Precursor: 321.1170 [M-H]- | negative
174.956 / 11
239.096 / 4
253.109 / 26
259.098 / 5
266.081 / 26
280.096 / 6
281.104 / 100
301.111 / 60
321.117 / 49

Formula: C15H16F2N4O2
Fragments: 301.111 C15H14FN4O2-, 281.104 C15H13N4O2-, 266.081 C14H10N4O2-, 253.109 C14H13N4O-
Smiles: CC(=O)Nc1cc(C(=O)Nc2cnn(C)c2C(F)F)ccc1C
Instrument: Orbitrap ID-X
Collision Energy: NCE 20
